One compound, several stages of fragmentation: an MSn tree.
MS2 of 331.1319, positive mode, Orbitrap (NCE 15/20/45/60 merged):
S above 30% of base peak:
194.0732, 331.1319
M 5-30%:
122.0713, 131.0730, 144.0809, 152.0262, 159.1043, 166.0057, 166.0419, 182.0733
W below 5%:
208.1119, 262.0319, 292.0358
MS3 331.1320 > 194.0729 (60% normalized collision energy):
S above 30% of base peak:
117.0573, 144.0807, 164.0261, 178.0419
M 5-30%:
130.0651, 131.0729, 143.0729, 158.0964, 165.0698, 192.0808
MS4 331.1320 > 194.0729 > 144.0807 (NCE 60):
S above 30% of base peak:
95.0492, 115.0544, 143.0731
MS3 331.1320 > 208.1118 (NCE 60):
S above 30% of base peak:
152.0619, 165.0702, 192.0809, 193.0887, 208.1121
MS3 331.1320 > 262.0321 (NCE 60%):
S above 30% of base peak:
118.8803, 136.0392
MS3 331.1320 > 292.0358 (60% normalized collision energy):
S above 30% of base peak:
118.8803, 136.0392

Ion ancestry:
C17H20ClN4O+ -(C6H7N3O)-> C11H13ClN+ -(CH3Cl)-> C10H10N+
C17H20ClN4O+ -(C2H6ClN3O)-> C15H14N+
Q: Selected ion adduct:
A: [M+H]+
Q: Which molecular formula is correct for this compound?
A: C17H19ClN4O
Q: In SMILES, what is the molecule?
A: CC1(C)CN(C(=O)C2CCc3nncn3C2)c2cccc(Cl)c21
